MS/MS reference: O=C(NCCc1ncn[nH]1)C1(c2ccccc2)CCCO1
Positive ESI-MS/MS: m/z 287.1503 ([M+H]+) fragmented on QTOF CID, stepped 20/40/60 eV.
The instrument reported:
+++, >30% at m/z 105.034 / 147.081.
++, 5-30% at m/z 77.039 / 287.151.
+, <5% at m/z 96.056 / 113.083.
CCS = 166.4
